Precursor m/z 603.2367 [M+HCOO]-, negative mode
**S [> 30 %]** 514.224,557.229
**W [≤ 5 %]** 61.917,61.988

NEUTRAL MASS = 558.2391
CANDIDATE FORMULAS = C30H31FN6O4 (-1.0 ppm), C21H33F2N10O4P (-1.2 ppm), C38H32F2O2 (+2.6 ppm), C22H38ClF3N6O3S (+3.3 ppm); 231 CHNOPSFCl formulas within 5 ppm
FORMULA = C30H31FN6O4
NEUTRAL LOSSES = CH2O2 (formic acid from the adduct) to 557.229
SMILES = COc1c(C)cc(NC(=O)c2nn(Cc3ccc(F)cc3)c3c2CN(C(=O)c2ccc[nH]2)CC3(C)C(N)=O)cc1C
INSTRUMENT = Orbitrap ID-X
COLLISION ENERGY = NCE 20%
